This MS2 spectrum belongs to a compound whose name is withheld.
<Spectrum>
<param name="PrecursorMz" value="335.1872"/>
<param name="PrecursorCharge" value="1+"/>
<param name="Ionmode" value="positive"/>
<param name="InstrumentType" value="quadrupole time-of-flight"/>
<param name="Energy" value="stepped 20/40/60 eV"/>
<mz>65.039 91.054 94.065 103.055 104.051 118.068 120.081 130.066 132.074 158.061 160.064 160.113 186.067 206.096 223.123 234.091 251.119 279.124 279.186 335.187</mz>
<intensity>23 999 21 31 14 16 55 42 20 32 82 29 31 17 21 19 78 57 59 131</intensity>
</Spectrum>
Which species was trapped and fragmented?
[M+H]+
So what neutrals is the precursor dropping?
C4H8 (butene) to 279.124
Deduce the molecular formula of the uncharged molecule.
C20H22N4O
Top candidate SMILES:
CC(C)(C)c1ccc(NC(=O)c2cn(Cc3ccccc3)nn2)cc1
